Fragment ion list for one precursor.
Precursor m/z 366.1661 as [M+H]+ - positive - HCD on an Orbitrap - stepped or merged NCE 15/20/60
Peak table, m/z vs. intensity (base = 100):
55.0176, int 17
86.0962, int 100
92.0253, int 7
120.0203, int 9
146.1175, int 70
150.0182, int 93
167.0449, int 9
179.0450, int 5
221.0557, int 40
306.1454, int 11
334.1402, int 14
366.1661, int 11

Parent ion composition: C17H24N3O6+
Which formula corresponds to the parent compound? C17H23N3O6
Proposed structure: COC(=O)C(CC(C)C)NC(=O)CCNC(=O)c1ccc([N+](=O)[O-])cc1
